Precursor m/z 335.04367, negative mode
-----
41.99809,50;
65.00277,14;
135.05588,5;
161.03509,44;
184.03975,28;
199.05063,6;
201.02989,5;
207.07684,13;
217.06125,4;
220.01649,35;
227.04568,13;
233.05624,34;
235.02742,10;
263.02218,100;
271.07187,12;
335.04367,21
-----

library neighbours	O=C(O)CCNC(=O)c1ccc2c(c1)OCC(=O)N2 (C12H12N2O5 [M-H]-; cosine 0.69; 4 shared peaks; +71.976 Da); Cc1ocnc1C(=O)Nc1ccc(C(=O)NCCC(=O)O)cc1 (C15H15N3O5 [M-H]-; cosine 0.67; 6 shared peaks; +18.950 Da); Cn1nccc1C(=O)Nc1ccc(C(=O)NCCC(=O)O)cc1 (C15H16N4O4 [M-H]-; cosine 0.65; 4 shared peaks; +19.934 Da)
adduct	[M-H]-
candidate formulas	C14H13N2O6P (-0.5 ppm), C15H13ClN2O5 (-1.0 ppm), C14H16ClF2O3P (+4.7 ppm); 53 CHNOPSFCl formulas within 5 ppm
formula	C15H13ClN2O5
diagnostic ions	41.99809 = cyanate
smiles	c1cc(C(=O)NCCC(=O)O)ccc1NC(=O)c1ccc(Cl)o1
instrument	Orbitrap ID-X
collision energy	NCE 30
